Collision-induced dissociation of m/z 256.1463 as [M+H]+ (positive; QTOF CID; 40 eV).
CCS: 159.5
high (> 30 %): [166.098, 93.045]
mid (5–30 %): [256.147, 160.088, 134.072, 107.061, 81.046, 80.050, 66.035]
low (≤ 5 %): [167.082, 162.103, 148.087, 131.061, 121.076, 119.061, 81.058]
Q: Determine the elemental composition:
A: C12H18FN3O2
Q: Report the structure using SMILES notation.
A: COCc1nc(C)cc(N2CC(OCCF)C2)n1
